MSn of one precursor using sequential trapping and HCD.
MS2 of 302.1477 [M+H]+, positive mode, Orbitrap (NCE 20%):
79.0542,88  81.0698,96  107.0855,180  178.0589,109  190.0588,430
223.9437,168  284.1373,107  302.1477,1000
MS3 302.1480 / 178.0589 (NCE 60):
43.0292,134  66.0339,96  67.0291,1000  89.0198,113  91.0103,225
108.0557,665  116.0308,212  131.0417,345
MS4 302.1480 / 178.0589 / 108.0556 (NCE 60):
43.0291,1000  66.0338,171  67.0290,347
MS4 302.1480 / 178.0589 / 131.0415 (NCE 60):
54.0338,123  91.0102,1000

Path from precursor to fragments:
C14H19F3N3O+, minus C8H12O gives C6H7F3N3+, minus CHF3 gives C5H6N3+
C14H19F3N3O+, minus C8H12O gives C6H7F3N3+, minus CH2FN gives C5H5F2N2+
Question: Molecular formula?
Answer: C14H18F3N3O
Question: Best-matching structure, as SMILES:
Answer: Cc1cc(C(F)(F)F)nc(N2CCCC23CCOCC3)n1
